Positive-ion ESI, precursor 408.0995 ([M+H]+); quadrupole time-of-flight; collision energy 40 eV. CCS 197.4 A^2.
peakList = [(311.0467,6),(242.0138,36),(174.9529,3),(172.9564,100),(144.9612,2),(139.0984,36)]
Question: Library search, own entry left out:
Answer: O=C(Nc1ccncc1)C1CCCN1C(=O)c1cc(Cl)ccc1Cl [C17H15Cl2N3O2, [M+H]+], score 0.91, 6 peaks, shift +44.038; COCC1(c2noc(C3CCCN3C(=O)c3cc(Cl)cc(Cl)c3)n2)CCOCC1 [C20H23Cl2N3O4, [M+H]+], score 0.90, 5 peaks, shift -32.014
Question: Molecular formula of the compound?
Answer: C18H19Cl2N5O2
Question: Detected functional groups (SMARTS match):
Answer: amide, benzene ring, pyrrolidine, aryl chloride
Question: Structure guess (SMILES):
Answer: O=C(Nc1nnc2n1CCCC2)C1CCCN1C(=O)c1cc(Cl)cc(Cl)c1
